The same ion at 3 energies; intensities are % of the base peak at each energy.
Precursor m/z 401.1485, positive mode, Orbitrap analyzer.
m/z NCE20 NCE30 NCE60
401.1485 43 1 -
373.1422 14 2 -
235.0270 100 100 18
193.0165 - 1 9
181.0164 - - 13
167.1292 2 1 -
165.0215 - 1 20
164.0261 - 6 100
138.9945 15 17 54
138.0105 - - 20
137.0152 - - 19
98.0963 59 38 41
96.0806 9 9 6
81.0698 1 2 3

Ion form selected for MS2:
[M+H]+
Proposed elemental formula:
C19H21ClN6O2
What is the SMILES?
C(Cc1nnc(-c2ccc(Cl)cc2)o1)C(=O)N1CCC(Cn2ccnn2)CC1
